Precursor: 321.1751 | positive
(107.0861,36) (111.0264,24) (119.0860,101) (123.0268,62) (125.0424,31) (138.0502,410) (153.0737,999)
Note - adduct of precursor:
[M+H]+
Formula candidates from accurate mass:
C16H30ClO2P (+2.0 ppm), C16H24N4OS (+2.3 ppm), C12H24N4O6 (-5.5 ppm), C17H25N2O2P (+7.7 ppm); 27 CHNOPSFCl formulas within 10 ppm
Formula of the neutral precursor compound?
C16H24N4OS
What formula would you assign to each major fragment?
153.0737 C9H13S+; 138.0502 C8H10S+; 125.0424 C7H9S+; 123.0268 C7H7S+
Q: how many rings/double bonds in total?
7
Identify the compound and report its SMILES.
c1nnc(C2CN(Cc3ccc(C(C)(C)C)s3)CCO2)n1C
Known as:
4-[(5-tert-butylthiophen-2-yl)methyl]-2-(4-methyl-4H-1,2,4-triazol-3-yl)morpholine
Instrument:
Bruker timsTOF Pro 2
Energy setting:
40 eV
Collision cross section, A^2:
177.2
